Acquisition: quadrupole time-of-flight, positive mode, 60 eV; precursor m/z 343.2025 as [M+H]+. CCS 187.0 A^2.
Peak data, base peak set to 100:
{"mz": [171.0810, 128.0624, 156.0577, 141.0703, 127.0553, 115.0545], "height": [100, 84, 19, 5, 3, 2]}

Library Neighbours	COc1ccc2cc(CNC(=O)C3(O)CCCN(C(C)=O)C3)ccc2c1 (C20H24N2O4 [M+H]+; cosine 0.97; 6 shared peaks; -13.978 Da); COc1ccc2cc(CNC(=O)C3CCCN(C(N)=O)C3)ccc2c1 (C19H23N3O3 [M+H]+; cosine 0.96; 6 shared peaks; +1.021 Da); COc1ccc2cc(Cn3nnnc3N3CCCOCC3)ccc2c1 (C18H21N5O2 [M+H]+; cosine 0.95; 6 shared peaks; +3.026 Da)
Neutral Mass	342.1943
Formula	C20H26N2O3
Fragments	171.0810 C12H11O+, 156.0577 C11H8O+, 128.0624 C10H8+
Groups	amide, alcohol, methoxy, tertiary amine, benzene ring, piperidine
Smiles	CNC(=O)CC1(O)CCCN(Cc2ccc3cc(OC)ccc3c2)C1
